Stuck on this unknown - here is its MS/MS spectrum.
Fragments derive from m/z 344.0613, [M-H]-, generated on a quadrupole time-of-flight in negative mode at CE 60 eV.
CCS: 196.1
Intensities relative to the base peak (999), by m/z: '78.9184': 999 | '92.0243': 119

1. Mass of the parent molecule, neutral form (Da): 345.0688
2. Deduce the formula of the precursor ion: C13H19BrN3O3-
3. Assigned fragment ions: 78.9184 Br-
4. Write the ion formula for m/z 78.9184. Br-
5. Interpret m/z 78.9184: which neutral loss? C13H19N3O3
6. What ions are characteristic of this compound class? 78.9184 = bromide
7. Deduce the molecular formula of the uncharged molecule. C13H20BrN3O3
8. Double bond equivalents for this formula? 5
9. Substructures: ester, alcohol, pyrimidine, aryl bromide
10. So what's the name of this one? ethyl 5-bromo-4-[(2-hydroxy-3,3-dimethylbutyl)amino]pyrimidine-2-carboxylate
11. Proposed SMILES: CCOC(=O)c1ncc(Br)c(NCC(O)C(C)(C)C)n1
